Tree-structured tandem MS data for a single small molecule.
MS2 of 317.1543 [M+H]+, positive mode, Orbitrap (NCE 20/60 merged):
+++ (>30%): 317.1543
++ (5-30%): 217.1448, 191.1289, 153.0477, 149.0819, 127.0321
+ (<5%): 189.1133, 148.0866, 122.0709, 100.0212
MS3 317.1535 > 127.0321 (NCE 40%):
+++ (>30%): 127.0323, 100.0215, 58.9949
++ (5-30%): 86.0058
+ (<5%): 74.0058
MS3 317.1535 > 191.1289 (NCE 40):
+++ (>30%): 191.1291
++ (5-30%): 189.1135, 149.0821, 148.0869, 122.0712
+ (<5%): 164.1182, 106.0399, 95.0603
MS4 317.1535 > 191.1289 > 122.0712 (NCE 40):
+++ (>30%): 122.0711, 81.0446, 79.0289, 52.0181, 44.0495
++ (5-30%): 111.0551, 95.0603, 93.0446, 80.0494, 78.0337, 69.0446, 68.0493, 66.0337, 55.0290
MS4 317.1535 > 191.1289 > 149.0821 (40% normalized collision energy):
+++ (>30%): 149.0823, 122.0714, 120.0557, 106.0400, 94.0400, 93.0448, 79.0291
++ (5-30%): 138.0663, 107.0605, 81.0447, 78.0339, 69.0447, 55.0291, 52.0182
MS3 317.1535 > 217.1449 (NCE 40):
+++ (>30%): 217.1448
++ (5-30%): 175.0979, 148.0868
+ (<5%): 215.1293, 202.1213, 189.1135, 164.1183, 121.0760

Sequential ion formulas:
C15H21N6S+ -(C10H14N4)-> C5H7N2S+
C15H21N6S+ -(C5H6N2S)-> C10H15N4+ -(C4H7N)-> C6H8N3+
C15H21N6S+ -(C5H6N2S)-> C10H15N4+ -(C3H6)-> C7H9N4+
C15H21N6S+ -(C3H4N2S)-> C12H17N4+
{"formula": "C15H20N6S", "smiles": "c1cc(N2CCN(c3nccs3)CC2)nc(N2CCCC2)n1"}
